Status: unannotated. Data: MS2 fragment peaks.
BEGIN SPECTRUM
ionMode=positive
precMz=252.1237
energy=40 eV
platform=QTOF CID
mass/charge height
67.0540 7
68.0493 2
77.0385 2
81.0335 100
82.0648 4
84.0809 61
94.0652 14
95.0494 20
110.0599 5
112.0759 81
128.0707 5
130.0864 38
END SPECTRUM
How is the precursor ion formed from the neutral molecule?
[M+H]+
Formula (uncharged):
C13H17NO4
Output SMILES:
O=C(O)C1CCN(C(=O)CCc2ccco2)CC1
